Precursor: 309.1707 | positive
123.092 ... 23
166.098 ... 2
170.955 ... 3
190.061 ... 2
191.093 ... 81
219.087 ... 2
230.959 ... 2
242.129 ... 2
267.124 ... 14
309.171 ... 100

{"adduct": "[M+H]+", "candidate_formulas": "C10H21F5N4O (-0.4 ppm), C18H28S2 (+0.6 ppm), C18H20N4O (-0.9 ppm), C10H24N6O3S (+1.2 ppm); 13 CHNOPSFCl formulas within 5 ppm", "formula": "C18H20N4O", "precursor_ion": "C18H21N4O+", "groups": "benzene ring; imidazole", "smiles": "CC(Cc1noc(-c2cnc3n2CCCC3)n1)c1ccccc1", "instrument": "Orbitrap ID-X", "collision_energy": "NCE 20"}
